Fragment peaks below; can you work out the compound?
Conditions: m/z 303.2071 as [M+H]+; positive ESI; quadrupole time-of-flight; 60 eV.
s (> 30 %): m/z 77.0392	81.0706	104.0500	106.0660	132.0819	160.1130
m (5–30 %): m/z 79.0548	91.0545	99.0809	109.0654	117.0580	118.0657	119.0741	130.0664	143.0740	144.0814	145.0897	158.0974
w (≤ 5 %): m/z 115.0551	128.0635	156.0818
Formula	C18H26N2O2
Groups	amide, alcohol, aniline nitrogen, benzene ring, piperidine
Smiles	c1ccccc1N1CCC(NC(=O)C2(O)CCCCC2)CC1
